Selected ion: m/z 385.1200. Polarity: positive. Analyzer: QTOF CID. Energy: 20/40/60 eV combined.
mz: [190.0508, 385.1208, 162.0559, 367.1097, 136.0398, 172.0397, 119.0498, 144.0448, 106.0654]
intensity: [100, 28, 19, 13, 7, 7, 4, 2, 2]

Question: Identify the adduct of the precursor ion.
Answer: [M+H]+
Question: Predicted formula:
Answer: C20H17FN2O5
Question: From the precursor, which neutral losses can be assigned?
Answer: H2O (water) to 367.1097
Question: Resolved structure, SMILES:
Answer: CC1Oc2c(cccc2C(=O)N2CCc3c(F)ccc(C(=O)O)c3C2)NC1=O
